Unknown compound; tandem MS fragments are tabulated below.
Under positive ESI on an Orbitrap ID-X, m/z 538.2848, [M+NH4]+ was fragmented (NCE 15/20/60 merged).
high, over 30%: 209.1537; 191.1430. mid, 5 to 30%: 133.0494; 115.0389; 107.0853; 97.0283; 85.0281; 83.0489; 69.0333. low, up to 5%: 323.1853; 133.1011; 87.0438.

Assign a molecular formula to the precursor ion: C24H44NO12+. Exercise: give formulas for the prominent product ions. 209.1537 C13H21O2+; 191.1430 C13H19O+; 107.0853 C8H11+; 83.0489 C5H7O+; 69.0333 C4H5O+. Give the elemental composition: C24H40O12. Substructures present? ketone; alcohol; glycoside. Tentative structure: CC(C=CC1(O)C(C)CC(=O)CC1(C)C)OC1OC(COC2OCC(O)C(O)C2O)C(O)C(O)C1O.
